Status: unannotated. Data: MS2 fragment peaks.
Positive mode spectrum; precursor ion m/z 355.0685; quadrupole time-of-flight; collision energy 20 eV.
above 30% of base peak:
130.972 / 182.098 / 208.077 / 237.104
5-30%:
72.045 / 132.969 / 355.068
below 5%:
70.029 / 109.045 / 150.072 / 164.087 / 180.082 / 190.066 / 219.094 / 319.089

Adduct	[M+H]+
Neutral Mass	354.0605
Fragments	208.077 C11H11FNO2+, 182.098 C10H13FNO+, 130.972 C5H4ClS+
Formula	C16H16ClFN2O2S
Rdbe	9
Smiles	O=C(NCc1ccc(Cl)s1)N1CCOC(c2ccc(F)cc2)C1
